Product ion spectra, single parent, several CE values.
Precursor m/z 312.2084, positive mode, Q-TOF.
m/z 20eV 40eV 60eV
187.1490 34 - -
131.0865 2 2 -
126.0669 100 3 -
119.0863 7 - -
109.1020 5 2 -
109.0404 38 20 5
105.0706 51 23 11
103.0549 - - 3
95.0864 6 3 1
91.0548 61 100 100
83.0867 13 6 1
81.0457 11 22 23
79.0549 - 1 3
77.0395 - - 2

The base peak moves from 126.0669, C5H8N3O+, at the lowest energy to 91.0548, C7H7+, at the highest.
Q: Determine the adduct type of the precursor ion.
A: [M+H]+
Q: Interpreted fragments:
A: 187.1490 C14H19+, 126.0669 C5H8N3O+, 109.0404 C5H5N2O+, 105.0706 C8H9+, 91.0548 C7H7+, 83.0867 C6H11+, 81.0457 C4H5N2+
Q: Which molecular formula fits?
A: C19H25N3O
Q: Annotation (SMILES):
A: n1ccc(CC(=O)NC(CC2CCCCC2)c2ccccc2)[nH]1
